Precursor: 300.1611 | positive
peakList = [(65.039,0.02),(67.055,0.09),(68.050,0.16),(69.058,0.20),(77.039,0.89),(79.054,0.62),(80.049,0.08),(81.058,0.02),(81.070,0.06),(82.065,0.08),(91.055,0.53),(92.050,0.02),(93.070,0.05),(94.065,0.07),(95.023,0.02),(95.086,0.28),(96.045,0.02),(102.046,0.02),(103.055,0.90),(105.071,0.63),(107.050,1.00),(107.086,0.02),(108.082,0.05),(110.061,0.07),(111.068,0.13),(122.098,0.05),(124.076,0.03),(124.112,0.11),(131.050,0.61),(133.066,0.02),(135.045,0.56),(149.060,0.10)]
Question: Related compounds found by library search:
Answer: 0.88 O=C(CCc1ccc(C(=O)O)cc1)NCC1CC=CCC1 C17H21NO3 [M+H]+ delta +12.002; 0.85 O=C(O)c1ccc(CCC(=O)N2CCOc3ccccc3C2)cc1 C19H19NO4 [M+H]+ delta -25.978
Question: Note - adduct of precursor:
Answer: [M+H]+
Question: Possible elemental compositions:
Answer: C15H22FNO4 (+1.8 ppm), C9H26N5O2PS (-2.2 ppm), C18H21NO3 (+5.6 ppm); 25 CHNOPSFCl formulas within 10 ppm
Question: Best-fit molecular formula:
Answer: C18H21NO3
Question: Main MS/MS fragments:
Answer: 107.050 C7H7O+, 105.071 C8H9+, 103.055 C8H7+, 79.054 C6H7+, 77.039 C6H5+
Question: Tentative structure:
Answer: O=C(O)c1ccc(CCC(=O)N2CC3CC=CCC3C2)cc1
Question: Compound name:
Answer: 4-[3-(2,3,3a,4,7,7a-hexahydro-1H-isoindol-2-yl)-3-oxopropyl]benzoic acid
Question: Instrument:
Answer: Bruker timsTOF Pro 2
Question: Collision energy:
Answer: 60 eV
Question: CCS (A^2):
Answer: 172.9
